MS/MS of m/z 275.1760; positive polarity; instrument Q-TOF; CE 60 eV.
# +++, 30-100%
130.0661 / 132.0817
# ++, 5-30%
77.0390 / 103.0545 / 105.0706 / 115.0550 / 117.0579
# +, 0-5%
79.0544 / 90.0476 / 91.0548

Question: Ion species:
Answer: [M+H]+
Question: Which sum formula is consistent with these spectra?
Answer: C16H22N2O2
Question: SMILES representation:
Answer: CN(C(=O)C1Cc2ccccc2CN1)C1CCOCC1
